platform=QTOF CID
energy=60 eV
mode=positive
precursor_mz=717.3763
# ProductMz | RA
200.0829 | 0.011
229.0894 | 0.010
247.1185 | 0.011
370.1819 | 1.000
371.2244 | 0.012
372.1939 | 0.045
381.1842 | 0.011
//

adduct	[2M+Na]+
formula	C15H24F3N5O
smiles	C1(C(F)(F)F)CCc2nnc(CNC(C)C(=O)NC(C)(C)C)n2C1
